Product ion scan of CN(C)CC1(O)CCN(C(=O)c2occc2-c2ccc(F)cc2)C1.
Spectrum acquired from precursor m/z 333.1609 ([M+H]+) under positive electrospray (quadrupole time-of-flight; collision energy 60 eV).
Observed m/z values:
98.097 3 C6H12N+
107.029 3
125.039 6 C10H5+
133.046 100 C9H6F+
145.045 3 C10H6F+
161.041 15 C10H6FO+
189.036 34 C11H6FO2+
CCS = 171.9
